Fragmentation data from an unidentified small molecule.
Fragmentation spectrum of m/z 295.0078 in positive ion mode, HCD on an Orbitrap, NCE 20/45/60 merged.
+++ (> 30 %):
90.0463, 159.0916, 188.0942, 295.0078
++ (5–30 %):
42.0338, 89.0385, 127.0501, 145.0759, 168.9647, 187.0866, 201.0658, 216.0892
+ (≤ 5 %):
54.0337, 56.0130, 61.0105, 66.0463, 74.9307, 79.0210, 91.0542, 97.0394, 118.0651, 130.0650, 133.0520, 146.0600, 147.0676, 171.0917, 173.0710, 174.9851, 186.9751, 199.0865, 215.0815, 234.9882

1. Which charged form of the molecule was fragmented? [M+H]+
2. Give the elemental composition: C12H11BrN2O2
3. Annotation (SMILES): Cc1cc(Oc2nccn(C)c2=O)ccc1Br
